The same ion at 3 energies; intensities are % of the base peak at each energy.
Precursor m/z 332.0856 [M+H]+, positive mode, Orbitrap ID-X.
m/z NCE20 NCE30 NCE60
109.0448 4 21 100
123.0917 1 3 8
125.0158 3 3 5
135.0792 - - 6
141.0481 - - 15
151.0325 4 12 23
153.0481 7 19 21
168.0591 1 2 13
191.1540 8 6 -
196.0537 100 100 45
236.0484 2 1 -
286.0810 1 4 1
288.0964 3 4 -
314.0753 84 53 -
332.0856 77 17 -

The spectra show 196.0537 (C8H10N3OS+) as the strongest signal at low energy, with 109.0448 (C7H6F+) taking its place at high energy.
fragments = 314.0753 C16H13FN3OS+; 196.0537 C8H10N3OS+; 168.0591 C7H10N3S+; 153.0481 C7H9N2S+; 151.0325 C7H7N2S+; 109.0448 C7H6F+
formula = C16H14FN3O2S
smiles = Cc1nc2scc(C)n2c(=O)c1NC(=O)Cc1ccc(F)cc1
